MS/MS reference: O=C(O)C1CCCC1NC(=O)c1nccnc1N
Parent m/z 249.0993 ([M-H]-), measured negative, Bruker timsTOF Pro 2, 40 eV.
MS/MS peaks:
137.0479	15
119.0359	100
94.0410	6
92.0249	4
Ion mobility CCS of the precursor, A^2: 222.3
